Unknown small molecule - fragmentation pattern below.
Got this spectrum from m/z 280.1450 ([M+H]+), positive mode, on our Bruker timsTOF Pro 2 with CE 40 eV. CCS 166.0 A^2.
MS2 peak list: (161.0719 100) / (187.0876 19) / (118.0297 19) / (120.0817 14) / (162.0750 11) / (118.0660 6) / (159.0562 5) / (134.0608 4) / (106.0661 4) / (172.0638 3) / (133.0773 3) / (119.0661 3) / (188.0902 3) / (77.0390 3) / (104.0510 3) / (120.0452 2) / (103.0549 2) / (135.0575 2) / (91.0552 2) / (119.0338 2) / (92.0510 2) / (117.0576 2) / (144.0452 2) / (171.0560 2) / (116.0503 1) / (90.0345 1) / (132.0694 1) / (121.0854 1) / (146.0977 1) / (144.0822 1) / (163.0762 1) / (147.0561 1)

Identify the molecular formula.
C17H17N3O
What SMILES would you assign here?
c1ccc(N2CCN(c3nccc4occc34)CC2)cc1
